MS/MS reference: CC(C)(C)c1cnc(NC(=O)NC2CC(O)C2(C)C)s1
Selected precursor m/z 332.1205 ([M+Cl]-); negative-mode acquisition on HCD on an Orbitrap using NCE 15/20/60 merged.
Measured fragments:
# >30%
97.9939 [C3H2N2S-]; 155.0649 [C7H11N2S-]; 296.1442 [C14H22N3O2S-]; 332.1201
